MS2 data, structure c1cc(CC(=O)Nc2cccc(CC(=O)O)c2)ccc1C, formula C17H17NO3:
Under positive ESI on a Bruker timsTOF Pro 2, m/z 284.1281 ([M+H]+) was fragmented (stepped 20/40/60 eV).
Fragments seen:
+++, 30-100%:
105.070,238.123
++, 5-30%:
77.039,79.054,91.055,103.055
+, 0-5%:
210.128
Collision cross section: 167.8
